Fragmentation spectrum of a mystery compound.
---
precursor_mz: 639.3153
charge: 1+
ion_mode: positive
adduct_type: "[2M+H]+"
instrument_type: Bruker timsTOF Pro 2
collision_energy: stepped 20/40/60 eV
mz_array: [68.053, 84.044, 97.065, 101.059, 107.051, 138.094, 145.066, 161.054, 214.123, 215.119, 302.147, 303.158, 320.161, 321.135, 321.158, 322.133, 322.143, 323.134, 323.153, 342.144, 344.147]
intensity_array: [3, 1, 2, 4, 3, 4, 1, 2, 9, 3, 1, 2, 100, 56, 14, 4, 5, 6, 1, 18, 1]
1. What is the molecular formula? C16H21N3O4
2. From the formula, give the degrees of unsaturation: 8
3. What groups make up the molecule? alcohol, benzene ring
4. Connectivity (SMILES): OCc1ccc(OCc2cn(CC3(O)CCCOC3)nn2)cc1
